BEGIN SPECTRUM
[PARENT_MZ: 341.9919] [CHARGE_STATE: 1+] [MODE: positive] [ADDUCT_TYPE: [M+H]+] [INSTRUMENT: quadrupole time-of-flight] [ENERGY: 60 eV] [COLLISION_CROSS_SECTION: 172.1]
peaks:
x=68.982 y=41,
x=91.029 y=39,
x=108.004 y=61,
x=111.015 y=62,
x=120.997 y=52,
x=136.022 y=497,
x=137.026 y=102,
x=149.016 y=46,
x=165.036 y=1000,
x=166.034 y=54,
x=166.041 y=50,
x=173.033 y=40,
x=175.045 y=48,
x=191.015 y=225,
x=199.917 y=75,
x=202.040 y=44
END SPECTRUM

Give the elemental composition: C12H12BrN3O2S
Q: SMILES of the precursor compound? s1c(Br)ccc1-c1cc(NC(=O)C2CCCO2)[nH]n1
